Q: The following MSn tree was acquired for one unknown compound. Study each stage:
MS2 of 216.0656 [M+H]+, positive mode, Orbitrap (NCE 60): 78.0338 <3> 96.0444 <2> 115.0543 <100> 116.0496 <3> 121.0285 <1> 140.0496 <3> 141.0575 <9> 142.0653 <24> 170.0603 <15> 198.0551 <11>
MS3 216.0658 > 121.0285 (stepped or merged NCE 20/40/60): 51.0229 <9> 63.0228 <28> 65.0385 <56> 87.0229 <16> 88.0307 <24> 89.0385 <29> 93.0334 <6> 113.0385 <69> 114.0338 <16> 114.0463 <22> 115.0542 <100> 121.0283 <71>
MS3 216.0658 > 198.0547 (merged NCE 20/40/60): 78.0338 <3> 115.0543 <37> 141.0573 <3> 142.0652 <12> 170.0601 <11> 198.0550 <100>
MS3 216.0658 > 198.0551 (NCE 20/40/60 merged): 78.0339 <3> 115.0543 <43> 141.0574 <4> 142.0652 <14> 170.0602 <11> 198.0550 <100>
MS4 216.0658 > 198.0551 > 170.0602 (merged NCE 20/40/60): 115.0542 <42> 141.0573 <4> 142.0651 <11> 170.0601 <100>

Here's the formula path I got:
C12H10NO3+ -(H2O)-> C12H8NO2+ -(CO)-> C11H8NO+
1. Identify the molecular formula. C12H9NO3
2. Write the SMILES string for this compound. O=C(O)c1ncccc1Oc1ccccc1
